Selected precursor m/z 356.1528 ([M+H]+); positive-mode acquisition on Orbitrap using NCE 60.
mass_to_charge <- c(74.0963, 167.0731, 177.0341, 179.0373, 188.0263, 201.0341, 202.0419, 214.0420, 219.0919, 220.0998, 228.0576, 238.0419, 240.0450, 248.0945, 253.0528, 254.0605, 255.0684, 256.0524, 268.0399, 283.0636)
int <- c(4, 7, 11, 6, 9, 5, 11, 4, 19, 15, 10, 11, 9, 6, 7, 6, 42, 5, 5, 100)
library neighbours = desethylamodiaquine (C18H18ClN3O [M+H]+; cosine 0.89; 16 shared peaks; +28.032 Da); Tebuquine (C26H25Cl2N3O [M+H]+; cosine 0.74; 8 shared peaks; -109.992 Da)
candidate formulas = C20H22ClN3O (+1.1 ppm), C15H27F2NO2S2 (+1.1 ppm), C10H22FN7O4S (+4.8 ppm); 30 CHNOPSFCl formulas within 5 ppm
formula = C20H22ClN3O
fragments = 283.0636 C16H12ClN2O+, 268.0399 C15H9ClN2O+, 255.0684 C15H12ClN2+, 253.0528 C15H10ClN2+, 238.0419 C15H9ClN+, 220.0998 C15H12N2+, 219.0919 C15H11N2+, 179.0373 C9H8ClN2+
neutral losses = C4H11N (diethylamine) to 283.0636
groups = phenol, tertiary amine, aniline nitrogen, benzene ring, pyridine, aryl chloride
smiles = c1cc(Nc2ccnc3cc(Cl)ccc23)cc(CN(CC)CC)c1O
name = amodiaquine
